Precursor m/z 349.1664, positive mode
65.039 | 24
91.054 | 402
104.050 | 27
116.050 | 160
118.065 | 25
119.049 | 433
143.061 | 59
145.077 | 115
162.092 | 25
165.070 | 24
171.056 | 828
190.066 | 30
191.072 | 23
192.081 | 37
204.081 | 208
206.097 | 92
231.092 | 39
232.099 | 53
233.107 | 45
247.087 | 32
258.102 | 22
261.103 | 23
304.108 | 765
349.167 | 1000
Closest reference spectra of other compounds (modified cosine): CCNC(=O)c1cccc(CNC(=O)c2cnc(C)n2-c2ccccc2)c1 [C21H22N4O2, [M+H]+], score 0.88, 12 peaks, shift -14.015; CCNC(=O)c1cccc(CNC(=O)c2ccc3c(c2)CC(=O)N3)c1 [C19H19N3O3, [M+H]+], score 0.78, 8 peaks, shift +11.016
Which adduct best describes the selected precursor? [M+H]+
Elemental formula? C20H20N4O2
What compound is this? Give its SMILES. CCNC(=O)c1cccc(CNC(=O)c2cncn2-c2ccccc2)c1
Instrument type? Bruker timsTOF Pro 2
Collision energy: 20/40/60 eV combined
Collision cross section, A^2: 184.9
